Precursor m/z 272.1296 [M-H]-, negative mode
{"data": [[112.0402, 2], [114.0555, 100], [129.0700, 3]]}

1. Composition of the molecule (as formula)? C16H19NO3
2. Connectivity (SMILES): c1ccccc1C(C=C)CC(=O)N1CCCC1C(=O)O
3. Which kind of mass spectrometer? Bruker timsTOF Pro 2
4. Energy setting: 60 eV
5. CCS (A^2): 168.2
